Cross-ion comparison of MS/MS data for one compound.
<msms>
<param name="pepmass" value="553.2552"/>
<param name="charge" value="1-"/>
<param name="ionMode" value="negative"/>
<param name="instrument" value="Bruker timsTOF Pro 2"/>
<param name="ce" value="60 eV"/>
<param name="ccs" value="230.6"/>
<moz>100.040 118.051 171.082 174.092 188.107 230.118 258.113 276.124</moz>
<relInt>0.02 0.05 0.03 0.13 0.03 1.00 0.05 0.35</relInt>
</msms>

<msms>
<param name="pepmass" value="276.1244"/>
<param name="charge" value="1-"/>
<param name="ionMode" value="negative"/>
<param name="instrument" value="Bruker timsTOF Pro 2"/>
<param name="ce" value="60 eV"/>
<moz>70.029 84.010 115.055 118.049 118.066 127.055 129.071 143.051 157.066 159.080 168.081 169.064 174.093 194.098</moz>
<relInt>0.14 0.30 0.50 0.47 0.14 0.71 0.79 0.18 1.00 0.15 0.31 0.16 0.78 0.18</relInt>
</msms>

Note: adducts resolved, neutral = 277.1312 from 553.2552 as [2M-H]-; 277.1317 from 276.1244 as [M-H]-.
Question: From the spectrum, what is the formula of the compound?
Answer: C15H19NO4
Question: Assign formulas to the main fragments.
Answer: from the [M-H]- precursor, 174.093 C11H12NO-; 157.066 C11H9O-; 129.071 C10H9-; 127.055 C10H7-; 115.055 C9H7-
Question: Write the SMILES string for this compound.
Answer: CC(O)(CNC(=O)C1CCc2ccccc2C1)C(=O)O
